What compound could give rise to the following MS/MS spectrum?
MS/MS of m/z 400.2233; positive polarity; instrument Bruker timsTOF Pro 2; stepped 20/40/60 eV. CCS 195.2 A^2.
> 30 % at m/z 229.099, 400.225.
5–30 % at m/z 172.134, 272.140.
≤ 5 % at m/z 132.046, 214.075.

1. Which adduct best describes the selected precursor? [M+H]+
2. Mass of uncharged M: 399.2158
3. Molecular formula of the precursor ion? C22H30N3O4+
4. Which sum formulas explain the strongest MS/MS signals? 272.140 C15H18N3O2+; 229.099 C13H13N2O2+; 172.134 C9H18NO2+
5. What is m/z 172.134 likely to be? C9H18NO2+
6. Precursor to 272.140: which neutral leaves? C7H12O2
7. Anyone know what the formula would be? C22H29N3O4
8. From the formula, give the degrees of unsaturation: 10
9. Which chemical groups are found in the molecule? amide; phenol; benzene ring; pyrazole
10. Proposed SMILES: CC(C)c1cccc(-n2cc(O)c(C(=O)N3CCOCC4(CCOCC4)C3)n2)c1
11. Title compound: 3-{3,8-dioxa-11-azaspiro[5.6]dodecane-11-carbonyl}-1-[3-(propan-2-yl)phenyl]-1H-pyrazol-4-ol
